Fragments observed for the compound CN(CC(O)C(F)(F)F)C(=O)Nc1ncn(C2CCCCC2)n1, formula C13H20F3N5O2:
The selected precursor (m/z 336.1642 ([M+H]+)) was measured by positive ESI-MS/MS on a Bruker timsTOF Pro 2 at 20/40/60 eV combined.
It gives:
peaks = [(336.1648,100),(254.0869,33),(193.1094,14),(170.0430,3),(144.0642,76),(126.0533,15),(111.0309,30),(106.0469,2),(85.0513,4)]
Collision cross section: 177.5
